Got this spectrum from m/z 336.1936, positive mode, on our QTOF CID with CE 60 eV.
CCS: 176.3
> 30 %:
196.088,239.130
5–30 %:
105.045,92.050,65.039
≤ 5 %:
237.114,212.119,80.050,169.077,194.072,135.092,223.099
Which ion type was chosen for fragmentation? [M+H]+
Going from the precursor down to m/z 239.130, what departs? C4H7N3
Which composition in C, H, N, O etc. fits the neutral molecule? C18H21N7
What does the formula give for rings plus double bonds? 12
Suggested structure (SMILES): CCc1nncn1CCNc1nc(-c2cccnc2)nc2c1CCC2
